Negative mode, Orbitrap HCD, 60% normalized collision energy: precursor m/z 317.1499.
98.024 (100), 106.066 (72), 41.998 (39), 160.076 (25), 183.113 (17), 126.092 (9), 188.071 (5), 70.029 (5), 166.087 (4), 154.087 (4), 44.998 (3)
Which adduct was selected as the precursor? [M-H]-. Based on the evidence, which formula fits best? C17H22N2O4. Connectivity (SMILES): C(=O)(Nc1ccc(C)c(C(=O)O)c1)C1CC(=O)N(CC(C)C)C1.
